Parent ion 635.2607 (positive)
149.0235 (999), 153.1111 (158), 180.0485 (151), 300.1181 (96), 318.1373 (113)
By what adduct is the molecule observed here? [2M+H]+. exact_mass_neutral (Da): 317.1263. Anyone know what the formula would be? C17H19NO5. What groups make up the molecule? carboxylic acid, amide, benzene ring, piperidine. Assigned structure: O=C(O)C1CCN(C(=O)c2cccc3c2OCO3)C2CCCC12. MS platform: Bruker timsTOF Pro 2. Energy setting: 60 eV. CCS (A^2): 235.9.
